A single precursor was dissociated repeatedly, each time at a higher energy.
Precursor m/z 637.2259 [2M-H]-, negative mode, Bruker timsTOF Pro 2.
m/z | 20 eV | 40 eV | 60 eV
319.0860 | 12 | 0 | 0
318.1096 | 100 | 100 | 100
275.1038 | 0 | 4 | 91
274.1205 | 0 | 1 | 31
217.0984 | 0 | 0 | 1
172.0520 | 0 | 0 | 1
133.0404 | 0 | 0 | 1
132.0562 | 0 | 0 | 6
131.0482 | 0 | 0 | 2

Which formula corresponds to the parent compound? C15H17N3O5. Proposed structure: O=C(COCC1CCCO1)Nc1cccc(-c2noc(=O)[nH]2)c1. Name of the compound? N-[3-(5-oxo-4,5-dihydro-1,2,4-oxadiazol-3-yl)phenyl]-2-[(oxolan-2-yl)methoxy]acetamide.
